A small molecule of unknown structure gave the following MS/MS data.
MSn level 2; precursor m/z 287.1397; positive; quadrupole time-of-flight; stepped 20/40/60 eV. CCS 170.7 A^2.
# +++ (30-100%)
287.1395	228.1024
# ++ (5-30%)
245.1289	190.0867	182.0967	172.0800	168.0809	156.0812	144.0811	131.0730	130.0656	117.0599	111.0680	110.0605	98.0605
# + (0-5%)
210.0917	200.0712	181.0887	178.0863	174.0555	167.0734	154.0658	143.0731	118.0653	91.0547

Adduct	[M+H]+
Formula	C16H18N2O3
Rdbe	9
Groups	carboxylic acid; aniline nitrogen; benzene ring
Name	1-[(2,4-dimethyl-1,3-oxazol-5-yl)methyl]-1,2,3,4-tetrahydroquinoline-5-carboxylic acid
Smiles	Cc1nc(C)c(CN2CCCc3c(C(=O)O)cccc32)o1
